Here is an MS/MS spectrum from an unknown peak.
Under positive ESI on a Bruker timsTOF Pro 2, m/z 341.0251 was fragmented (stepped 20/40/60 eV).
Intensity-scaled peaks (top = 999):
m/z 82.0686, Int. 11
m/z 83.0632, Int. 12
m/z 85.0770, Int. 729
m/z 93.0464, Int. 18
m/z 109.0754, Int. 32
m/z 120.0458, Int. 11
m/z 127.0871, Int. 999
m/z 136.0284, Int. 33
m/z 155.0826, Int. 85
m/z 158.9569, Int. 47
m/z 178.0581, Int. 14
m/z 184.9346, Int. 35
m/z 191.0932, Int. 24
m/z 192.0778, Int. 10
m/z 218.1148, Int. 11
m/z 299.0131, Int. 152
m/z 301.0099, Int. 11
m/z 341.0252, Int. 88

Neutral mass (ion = [M+H]+): 341.0251 - 1.0073 = 340.0178 Da.
Elemental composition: C12H13BrN4O3, +2.1 ppm, RDBE 8.
Fragment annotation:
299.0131 C10H12BrN4O2+, loss of ketene (C2H2O)
184.9346 C5H2BrN2O+, loss of C7H12N2O2
136.0284 C6H4N2O2+, loss of C6H10BrN2O
127.0871 C6H11N2O+, loss of C6H3BrN2O2
85.0770 C4H9N2+, loss of C8H5BrN2O3
Cleaved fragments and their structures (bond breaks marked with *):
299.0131 *N1CCC(N)(c2nc(-c3ccc(Br)o3)no2)C1
136.0284 *c1ccc(-c2noc(*)n2)o1
127.0871 *C1(N)CCN(C(C)=O)C1
85.0770 *N1CCC(*)(N)C1
The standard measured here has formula C12H13BrN4O3 and structure CC(=O)N1CCC(N)(c2nc(-c3ccc(Br)o3)no2)C1.
